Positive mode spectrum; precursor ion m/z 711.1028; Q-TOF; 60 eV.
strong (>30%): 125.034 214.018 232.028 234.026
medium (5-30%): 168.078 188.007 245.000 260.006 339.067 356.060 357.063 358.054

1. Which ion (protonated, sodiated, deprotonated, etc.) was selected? [2M+H]+
2. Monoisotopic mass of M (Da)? 355.0490
3. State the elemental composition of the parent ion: C30H31Cl4N6O6+
4. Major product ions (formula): 214.018 C10H10Cl2N+; 168.078 C7H10N3O2+
5. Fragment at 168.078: C7H10N3O2+
6. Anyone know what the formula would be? C15H15Cl2N3O3
7. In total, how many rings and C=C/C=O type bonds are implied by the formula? 9
8. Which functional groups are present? urea, benzene ring, morpholine, aryl chloride
9. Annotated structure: Cc1cc(NC(=O)N2CCOC(c3ccc(Cl)c(Cl)c3)C2)no1
